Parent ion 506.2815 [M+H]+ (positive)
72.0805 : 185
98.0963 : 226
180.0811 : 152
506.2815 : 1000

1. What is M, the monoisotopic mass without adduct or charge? 505.2729
2. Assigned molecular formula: C33H35N3O2
3. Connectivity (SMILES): CC(C)NCC(O)COC(Cn1c2ccccc2c2ccccc21)Cn1c2ccccc2c2ccccc21
4. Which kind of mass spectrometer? Orbitrap ID-X
5. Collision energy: 20% (normalized)
